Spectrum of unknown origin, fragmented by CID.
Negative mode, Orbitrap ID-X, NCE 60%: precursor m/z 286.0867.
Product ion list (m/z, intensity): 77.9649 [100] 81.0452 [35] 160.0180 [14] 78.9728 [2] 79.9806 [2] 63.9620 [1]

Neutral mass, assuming [M-H]-: 286.0867 + 1.0073 = 287.0940 Da.
Considering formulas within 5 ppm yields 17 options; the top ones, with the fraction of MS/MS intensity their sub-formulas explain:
C11H17N3O4S 0.0 ppm, 100%
C14H14ClN5 +0.7 ppm, 23%
C8H15F2N3O6 +3.8 ppm, 32%
C8H18FN3O5S -4.0 ppm, 100%
C12H13N7S -4.7 ppm, 23%
Coverage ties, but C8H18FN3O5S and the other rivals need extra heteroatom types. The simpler C11H17N3O4S is right (0.0 ppm; RDBE 5).
Given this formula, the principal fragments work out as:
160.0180 C4H6N3O2S-, loss of C7H10O2
81.0452 C4H5N2-, loss of C7H11NO4S
77.9649 NO2S-, loss of C11H16N2O2
These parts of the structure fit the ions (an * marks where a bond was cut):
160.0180 *NS(=O)(=O)c1cnn(C)c1
81.0452 *c1cnn(C)c1
77.9649 *NS(*)(=O)=O
So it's Cn1cc(S(=O)(=O)NCC2(C(=O)O)CCCC2)cn1, which fits C11H17N3O4S.
